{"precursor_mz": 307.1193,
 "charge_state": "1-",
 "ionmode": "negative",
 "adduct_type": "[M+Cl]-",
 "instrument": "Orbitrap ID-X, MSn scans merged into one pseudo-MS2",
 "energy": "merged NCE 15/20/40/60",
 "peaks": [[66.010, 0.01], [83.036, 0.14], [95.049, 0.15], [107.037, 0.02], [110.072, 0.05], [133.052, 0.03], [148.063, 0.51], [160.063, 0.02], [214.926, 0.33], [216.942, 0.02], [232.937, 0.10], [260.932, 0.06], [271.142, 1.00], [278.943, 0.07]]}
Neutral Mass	272.1498
Formula	C12H16N8
Smiles	Cc1cc(NCCc2nnc(C)n2C)n2ncnc2n1
